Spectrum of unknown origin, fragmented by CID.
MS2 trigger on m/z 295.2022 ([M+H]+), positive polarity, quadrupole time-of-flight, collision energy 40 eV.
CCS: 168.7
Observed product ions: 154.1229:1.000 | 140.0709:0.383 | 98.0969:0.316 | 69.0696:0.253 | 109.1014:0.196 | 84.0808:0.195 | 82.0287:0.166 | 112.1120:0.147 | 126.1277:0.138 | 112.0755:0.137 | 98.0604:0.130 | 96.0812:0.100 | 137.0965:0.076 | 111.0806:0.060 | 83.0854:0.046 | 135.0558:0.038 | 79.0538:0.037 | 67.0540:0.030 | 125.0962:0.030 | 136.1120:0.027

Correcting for [M+H]+, the parent compound comes out at 295.2022 - 1.0073 = 294.1949 Da.
Tolerance 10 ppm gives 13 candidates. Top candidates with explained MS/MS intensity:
C9H26N8OS -0.4 ppm, 90%
C16H26N2O3 +2.0 ppm, 100%
C10H27N6O2P +5.5 ppm, 79%
C9H23FN8O2 +7.2 ppm, 79%
In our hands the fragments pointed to C16H26N2O3: +2.0 ppm, RDBE 5.
Product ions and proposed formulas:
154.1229 C9H16NO+, loss of C7H11NO2
140.0709 C7H10NO2+, loss of C9H17NO
109.1014 C8H13+, loss of C8H14N2O3
98.0969 C6H12N+, loss of C10H15NO3
69.0696 C5H9+, loss of C11H18N2O3
Cleaved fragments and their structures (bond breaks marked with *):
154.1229 *C(=O)N1CCCCC(C)(C)C1
140.0709 *C(=O)N1CC2CCC(C1)O2
109.1014 *CCCCC(C)(C)C*
The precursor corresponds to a C16H26N2O3 species with structure CC1(C)CCCCN(C(=O)C(=O)N2CC3CCC(C2)O3)C1.
